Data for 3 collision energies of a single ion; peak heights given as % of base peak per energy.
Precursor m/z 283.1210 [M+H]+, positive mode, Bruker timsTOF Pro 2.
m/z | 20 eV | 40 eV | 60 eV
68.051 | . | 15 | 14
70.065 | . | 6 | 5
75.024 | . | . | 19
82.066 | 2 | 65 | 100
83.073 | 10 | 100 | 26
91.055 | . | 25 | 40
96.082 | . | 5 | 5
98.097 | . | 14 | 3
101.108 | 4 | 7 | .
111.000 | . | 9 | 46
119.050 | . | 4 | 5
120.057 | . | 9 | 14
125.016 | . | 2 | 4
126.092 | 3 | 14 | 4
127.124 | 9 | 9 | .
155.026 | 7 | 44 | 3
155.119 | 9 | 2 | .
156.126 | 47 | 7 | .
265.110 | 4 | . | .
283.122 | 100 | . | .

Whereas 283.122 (C14H20ClN2O2+) is the most intense fragment under gentle conditions, 82.066 (C5H8N+) prevails under harsh ones.
Formula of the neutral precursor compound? C14H19ClN2O2. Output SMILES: CC(Oc1ccccc1Cl)C(=O)N1CCC(CN)C1. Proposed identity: 1-[3-(aminomethyl)pyrrolidin-1-yl]-2-(2-chlorophenoxy)propan-1-one.
